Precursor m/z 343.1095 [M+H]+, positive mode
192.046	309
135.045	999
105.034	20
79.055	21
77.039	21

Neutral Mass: 342.1016
Formula: C18H15FN2O4
Precursor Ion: C18H16FN2O4+
Fragments: 192.046 C10H7FNO2+
Smiles: O=C1CCc2cc(C(=O)NCc3ccc4c(c3)OCO4)c(F)cc2N1
Instrument: Bruker timsTOF Pro 2
Collision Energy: 40 eV
Ccs: 181.7
